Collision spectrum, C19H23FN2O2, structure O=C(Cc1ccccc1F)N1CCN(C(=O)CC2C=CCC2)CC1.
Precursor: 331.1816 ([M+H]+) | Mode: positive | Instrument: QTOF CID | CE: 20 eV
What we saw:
strong (>30%): 331.1818 [C19H24FN2O2+] 223.1244 [C12H16FN2O+]
medium (5-30%): 195.1496 [C11H19N2O+] 87.0922 [C4H11N2+]
weak (<5%): 113.0712 [C5H9N2O+] 109.0652 [C7H9O+]
CCS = 179.6
